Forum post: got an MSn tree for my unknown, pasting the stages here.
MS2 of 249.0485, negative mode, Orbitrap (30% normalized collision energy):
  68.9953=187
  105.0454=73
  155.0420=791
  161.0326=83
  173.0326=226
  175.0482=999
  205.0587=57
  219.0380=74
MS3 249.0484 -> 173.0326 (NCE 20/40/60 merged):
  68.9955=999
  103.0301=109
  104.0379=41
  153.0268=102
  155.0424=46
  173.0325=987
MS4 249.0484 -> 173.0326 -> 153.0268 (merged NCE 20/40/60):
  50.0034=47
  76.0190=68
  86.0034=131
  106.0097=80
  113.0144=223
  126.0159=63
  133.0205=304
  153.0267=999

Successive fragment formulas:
C9H8F3N2O3- -(C2H4O3)-> C7H4F3N2- -(FH)-> C7H3F2N2-
Q: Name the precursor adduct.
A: [M-H]-
Q: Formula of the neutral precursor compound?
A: C9H9F3N2O3
Q: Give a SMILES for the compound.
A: O=C(O)Cn1nc(C(F)(F)F)c2c1CCOC2
